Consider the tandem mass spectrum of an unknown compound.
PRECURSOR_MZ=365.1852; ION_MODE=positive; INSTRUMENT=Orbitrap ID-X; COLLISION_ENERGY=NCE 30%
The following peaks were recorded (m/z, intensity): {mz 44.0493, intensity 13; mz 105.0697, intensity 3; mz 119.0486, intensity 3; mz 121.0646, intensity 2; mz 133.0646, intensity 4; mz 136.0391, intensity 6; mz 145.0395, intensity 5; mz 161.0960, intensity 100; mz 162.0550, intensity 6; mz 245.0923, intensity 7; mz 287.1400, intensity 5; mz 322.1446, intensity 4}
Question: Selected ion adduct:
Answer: [M+H]+
Question: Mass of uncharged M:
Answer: 364.1787
Question: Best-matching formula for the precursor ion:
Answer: C22H25N2O3+
Question: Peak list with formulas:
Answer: 162.0550 C9H8NO2+, 161.0960 C11H13O+, 44.0493 C2H6N+
Question: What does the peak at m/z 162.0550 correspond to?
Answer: C9H8NO2+
Question: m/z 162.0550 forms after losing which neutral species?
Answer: C13H17NO
Question: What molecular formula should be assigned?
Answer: C22H24N2O3
Question: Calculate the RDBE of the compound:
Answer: 12
Question: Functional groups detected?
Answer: amide, lactam, methoxy, benzene ring
Question: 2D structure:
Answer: COc1ccccc1C1(CNC(=O)C2CN(C)C(=O)c3ccccc32)CC1
